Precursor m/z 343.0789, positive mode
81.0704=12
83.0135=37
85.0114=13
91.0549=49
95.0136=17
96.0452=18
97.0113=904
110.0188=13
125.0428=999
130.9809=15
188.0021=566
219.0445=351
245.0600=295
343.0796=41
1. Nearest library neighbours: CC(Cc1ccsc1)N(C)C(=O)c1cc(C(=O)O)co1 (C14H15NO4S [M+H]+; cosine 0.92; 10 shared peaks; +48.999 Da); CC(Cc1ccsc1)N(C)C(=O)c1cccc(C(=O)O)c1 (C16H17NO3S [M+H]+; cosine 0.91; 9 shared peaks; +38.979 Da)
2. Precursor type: [M+H]+
3. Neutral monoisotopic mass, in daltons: 342.0708
4. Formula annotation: C14H18N2O4S2
5. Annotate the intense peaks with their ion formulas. 245.0600 C9H13N2O4S+; 219.0445 C7H11N2O4S+; 188.0021 C6H6NO4S+; 125.0428 C7H9S+; 97.0113 C5H5S+
6. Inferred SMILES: CNS(=O)(=O)c1cc(C(=O)N(C)C(C)Cc2cccs2)co1
7. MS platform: Bruker timsTOF Pro 2
8. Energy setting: stepped 20/40/60 eV
9. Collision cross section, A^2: 175.5
